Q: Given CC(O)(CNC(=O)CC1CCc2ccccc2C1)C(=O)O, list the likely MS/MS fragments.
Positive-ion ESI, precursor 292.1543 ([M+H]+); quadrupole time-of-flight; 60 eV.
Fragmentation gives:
{"mass_to_charge": [74.061, 91.055, 105.071, 115.054, 116.061, 117.070, 127.055, 128.062, 129.070],
 "y": [0.025, 0.061, 0.024, 0.036, 0.025, 0.036, 0.306, 0.826, 1.000],
 "ion": ["C3H8NO+", "C7H7+", "C8H9+", "C9H7+", "C9H8+", "C9H9+", "C10H7+", "C10H8+", "C10H9+"]}
